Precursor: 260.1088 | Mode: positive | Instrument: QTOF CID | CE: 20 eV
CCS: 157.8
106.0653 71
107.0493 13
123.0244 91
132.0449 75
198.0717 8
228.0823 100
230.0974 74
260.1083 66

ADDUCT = [M+H]+
CANDIDATE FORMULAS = C15H14FNO2 (+2.6 ppm), C9H16F3NO4 (-6.2 ppm), C10H14F5NO (+7.6 ppm); 16 CHNOPSFCl formulas within 10 ppm
FORMULA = C15H14FNO2
GROUPS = amide; methoxy; benzene ring; aryl fluoride
SMILES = COCc1ccc(NC(=O)c2ccccc2F)cc1
